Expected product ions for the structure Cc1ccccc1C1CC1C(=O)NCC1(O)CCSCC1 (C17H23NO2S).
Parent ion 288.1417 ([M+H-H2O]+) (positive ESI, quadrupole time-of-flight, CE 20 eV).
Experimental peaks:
abundant [>30%]:
113.0422 159.0810 288.1420
less abundant [5-30%]:
130.0690 131.0854
low abundance [<5%]:
79.0545 141.0702 144.0563 176.1074
Collision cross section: 172.3
